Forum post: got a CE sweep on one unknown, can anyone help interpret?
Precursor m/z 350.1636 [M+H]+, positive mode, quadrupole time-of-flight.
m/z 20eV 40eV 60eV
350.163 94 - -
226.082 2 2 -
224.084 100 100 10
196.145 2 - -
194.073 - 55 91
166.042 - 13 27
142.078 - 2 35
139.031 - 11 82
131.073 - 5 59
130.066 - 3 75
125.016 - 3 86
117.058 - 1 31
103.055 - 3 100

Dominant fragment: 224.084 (C12H15ClNO+) at low energy, 103.055 (C8H7+) at high energy.
Question: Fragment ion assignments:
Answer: 224.084 C12H15ClNO+; 194.073 C11H13ClN+; 166.042 C9H9ClN+; 142.078 C11H10+; 139.031 C8H8Cl+; 131.073 C9H9N+; 130.066 C9H8N+; 125.016 C7H6Cl+
Question: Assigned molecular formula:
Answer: C18H24ClN3O2
Question: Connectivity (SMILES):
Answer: CC1COC(c2cccc(Cl)c2)CN1CCC(=O)N(C)CCC#N
